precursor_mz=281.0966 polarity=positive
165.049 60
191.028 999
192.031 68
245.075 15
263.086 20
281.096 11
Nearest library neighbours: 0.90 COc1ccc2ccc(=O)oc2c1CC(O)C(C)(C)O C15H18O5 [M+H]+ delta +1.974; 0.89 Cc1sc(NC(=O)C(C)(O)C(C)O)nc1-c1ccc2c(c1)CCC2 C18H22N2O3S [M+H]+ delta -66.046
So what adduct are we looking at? [M+H]+
Formula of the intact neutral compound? C13H16N2O3S
Ion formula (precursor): C13H17N2O3S+
In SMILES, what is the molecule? c1cccc2c1sc(=NC(=O)C(O)C(C)(C)O)n2C
Putative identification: 2,3-dihydroxy-3-methyl-N-(3-methyl-2,3-dihydro-1,3-benzothiazol-2-ylidene)butanamide
Which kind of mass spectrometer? Bruker timsTOF Pro 2
Which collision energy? 20 eV
